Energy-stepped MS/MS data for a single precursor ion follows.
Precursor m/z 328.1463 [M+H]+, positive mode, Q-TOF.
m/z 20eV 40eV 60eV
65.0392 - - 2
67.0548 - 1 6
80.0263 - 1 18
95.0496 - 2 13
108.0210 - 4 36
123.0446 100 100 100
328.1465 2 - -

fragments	123.0446 C7H7O2+, 95.0496 C6H7O+
formula	C18H18FN3O2
smiles	CCc1occc1C(=O)N1CCN(c2cccc(F)c2C#N)CC1
